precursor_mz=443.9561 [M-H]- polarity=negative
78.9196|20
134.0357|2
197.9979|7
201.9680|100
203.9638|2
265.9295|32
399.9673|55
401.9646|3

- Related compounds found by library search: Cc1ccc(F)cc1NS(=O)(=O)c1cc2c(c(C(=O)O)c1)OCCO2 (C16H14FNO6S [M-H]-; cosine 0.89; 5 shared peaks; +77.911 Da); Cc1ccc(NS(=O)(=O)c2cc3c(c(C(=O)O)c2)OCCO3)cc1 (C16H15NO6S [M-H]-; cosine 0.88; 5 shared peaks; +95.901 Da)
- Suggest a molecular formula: C16H13BrFNO6S
- What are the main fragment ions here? 399.9673 C15H12BrFNO4S-; 265.9295 C7H6BrFNO2S-; 201.9680 C7H6BrFN-
- What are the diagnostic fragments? 78.9196 = bromide
- Translate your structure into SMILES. CN(c1ccc(Br)cc1F)S(=O)(=O)c1cc2c(c(C(=O)O)c1)OCCO2
- Instrument: Bruker timsTOF Pro 2
- Collision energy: 20/40/60 eV combined
- Collision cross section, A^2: 190.8
